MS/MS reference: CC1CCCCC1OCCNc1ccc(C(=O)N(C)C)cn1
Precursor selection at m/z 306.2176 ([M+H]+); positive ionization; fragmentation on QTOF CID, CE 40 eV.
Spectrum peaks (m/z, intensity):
medium [5-30%] | 72.0447,97.1017,119.0614,147.0559
large [above 30% of base peak] | 149.0717,165.0668,192.1140,210.1243
Ion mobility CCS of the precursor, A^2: 179.5
